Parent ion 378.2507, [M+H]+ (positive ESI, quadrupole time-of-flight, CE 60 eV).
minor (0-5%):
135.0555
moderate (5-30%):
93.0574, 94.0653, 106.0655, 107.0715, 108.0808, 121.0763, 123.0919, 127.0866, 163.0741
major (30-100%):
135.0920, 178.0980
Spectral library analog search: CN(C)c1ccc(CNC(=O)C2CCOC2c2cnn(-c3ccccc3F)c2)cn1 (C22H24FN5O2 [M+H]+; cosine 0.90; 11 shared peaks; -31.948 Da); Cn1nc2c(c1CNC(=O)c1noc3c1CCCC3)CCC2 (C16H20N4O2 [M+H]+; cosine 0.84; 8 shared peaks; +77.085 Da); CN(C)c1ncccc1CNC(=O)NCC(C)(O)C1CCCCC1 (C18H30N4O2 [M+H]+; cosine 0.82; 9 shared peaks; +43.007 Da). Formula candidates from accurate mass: C19H31N5O3 (+1.9 ppm), C19H34ClF2N3 (+6.6 ppm), C24H31N3O (-8.7 ppm), C19H36FNO3S (+9.1 ppm), C16H33ClFN7 (-9.5 ppm); 20 CHNOPSFCl formulas within 10 ppm. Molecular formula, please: C19H31N5O3. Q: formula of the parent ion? C19H32N5O3+. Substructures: urea, carbamate, pyridine, piperidine. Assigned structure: CN(C)c1ccc(CNC(=O)N2CCCC(NC(=O)OC(C)(C)C)C2)cn1.
